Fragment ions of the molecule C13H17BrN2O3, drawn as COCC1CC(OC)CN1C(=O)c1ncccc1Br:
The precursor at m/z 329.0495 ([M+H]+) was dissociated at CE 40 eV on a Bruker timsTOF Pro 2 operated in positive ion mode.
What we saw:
[155.9453,1.000]
[169.9609,0.029]
[173.9561,0.078]
[183.9404,0.343]
[224.9668,0.024]
[238.9820,0.048]
[297.0244,0.094]
Ion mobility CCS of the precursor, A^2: 157.8
